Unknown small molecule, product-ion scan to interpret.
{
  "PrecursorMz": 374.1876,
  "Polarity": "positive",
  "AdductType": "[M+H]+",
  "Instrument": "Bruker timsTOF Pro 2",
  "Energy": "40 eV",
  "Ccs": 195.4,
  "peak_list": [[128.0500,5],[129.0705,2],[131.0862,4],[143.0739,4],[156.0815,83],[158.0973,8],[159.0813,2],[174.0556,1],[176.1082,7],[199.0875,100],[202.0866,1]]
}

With [M+H]+ as the ion type, we get M = 374.1876 - 1.0073 = 373.1803.
Taking C23H23N3O2 from the 69 candidates at 10 ppm (+3.5 ppm error, RDBE 14).
The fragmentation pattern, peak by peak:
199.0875 C12H11N2O+, loss of C11H13NO
176.1082 C11H14NO+, loss of C12H10N2O
158.0973 C11H12N+, loss of C12H12N2O2
156.0815 C11H10N+, loss of C12H14N2O2
143.0739 C10H9N+, loss of C13H15N2O2
131.0862 C10H11+, loss of C13H13N3O2
128.0500 C9H6N+, loss of C14H18N2O2
Assign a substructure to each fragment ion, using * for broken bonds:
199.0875 *C(=O)NCCc1ccc2ccccc2n1
176.1082 *N1CCC2(C1)OCc1ccccc12
158.0973 *CCc1ccc2ccccc2n1
156.0815 *CCc1ccc2ccccc2n1
Result: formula C23H23N3O2, SMILES O=C(NCCc1ccc2ccccc2n1)N1CCC2(C1)OCc1ccccc12
